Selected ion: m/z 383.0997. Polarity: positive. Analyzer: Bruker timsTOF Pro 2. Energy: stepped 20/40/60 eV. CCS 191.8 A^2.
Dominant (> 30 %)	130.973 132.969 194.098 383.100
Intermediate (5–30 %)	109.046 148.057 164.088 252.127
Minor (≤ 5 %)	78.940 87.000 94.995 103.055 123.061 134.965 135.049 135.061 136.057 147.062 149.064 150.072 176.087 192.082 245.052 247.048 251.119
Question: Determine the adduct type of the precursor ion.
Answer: [M+H]+
Question: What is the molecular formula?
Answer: C18H20ClFN2O2S
Question: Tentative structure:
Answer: CN(Cc1ccc(Cl)s1)C(=O)CN1CCOC(c2ccc(F)cc2)C1
